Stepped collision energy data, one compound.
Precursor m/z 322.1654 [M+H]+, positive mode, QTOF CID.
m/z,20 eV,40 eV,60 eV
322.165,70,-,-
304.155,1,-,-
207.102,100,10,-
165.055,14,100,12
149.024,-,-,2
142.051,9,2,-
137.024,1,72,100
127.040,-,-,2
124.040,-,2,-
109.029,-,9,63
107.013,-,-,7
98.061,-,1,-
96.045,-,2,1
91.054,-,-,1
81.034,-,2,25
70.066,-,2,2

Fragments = 207.102 C12H15O3+; 165.055 C9H9O3+; 109.029 C6H5O2+; 81.034 C5H5O+
Formula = C17H23NO5
Smiles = CCCOc1ccc(C(=O)N2CCC(C(=O)O)C2)cc1OCC
Name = 1-(3-ethoxy-4-propoxybenzoyl)pyrrolidine-3-carboxylic acid
